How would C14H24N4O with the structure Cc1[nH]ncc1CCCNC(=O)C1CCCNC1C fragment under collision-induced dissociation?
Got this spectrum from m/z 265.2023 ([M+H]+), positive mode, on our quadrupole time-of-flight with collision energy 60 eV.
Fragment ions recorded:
(95.061, 100); (98.097, 20); (123.093, 15); (70.066, 8); (68.050, 7); (82.065, 6); (83.073, 4); (80.050, 4)
(83.061, 4); (96.082, 3); (79.055, 3); (66.034, 3)
CCS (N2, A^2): 163.4
